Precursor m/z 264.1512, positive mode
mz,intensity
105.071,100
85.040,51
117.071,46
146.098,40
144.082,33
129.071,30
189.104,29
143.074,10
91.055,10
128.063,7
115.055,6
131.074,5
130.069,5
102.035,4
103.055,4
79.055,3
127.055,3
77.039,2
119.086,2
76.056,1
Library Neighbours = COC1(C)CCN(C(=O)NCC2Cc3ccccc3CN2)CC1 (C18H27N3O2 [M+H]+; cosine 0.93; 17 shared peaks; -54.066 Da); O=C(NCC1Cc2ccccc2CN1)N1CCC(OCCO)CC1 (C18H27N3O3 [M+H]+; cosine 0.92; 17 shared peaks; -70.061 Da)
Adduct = [M+H]+
Candidate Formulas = C14H18FN3O (+2.0 ppm), C12H23FNO2P (-4.3 ppm), C14H21N3S (-6.4 ppm), C9H18F5N3 (+7.0 ppm), C7H15F2N9 (+7.9 ppm); 10 CHNOPSFCl formulas within 10 ppm
Formula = C14H18FN3O
Fragments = 189.104 C11H13N2O+; 144.082 C7H11FNO+; 85.040 C3H5N2O+
Groups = secondary amine; urea; benzene ring
Name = 3-fluoro-N-[(1,2,3,4-tetrahydroisoquinolin-3-yl)methyl]azetidine-1-carboxamide
Smiles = C(NC(=O)N1CC(F)C1)C1Cc2ccccc2CN1
Instrument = Bruker timsTOF Pro 2
Collision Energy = 40 eV
Ccs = 161.4
